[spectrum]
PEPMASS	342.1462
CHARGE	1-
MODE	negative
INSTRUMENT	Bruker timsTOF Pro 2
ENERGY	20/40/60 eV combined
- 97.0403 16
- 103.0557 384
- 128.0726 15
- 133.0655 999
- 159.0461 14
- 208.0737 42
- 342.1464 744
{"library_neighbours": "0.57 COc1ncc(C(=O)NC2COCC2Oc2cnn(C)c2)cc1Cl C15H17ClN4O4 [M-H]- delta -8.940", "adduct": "[M-H]-", "formula": "C18H21N3O4", "precursor_ion": "C18H20N3O4-", "smiles": "Cn1cc(OC2COCC2NC(=O)Cc2ccc3c(c2)COC3)cn1"}
